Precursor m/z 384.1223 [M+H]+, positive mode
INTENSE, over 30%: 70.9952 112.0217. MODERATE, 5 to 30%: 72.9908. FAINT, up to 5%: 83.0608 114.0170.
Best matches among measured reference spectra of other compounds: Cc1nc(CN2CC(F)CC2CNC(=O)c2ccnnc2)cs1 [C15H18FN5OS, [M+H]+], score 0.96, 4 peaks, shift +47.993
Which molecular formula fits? C15H16F3N7S
Assign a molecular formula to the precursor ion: C15H17F3N7S+
Major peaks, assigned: 112.0217 C5H6NS+, 83.0608 C4H7N2+
Assigned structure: Cc1nc(CN2CCN(c3ccc4nnc(C(F)(F)F)n4n3)CC2)cs1
Library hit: 1-[(2-methyl-1,3-thiazol-4-yl)methyl]-4-[3-(trifluoromethyl)-[1,2,4]triazolo[4,3-b]pyridazin-6-yl]piperazine
Instrument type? Bruker timsTOF Pro 2
CE: 60 eV
Collision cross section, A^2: 189.1
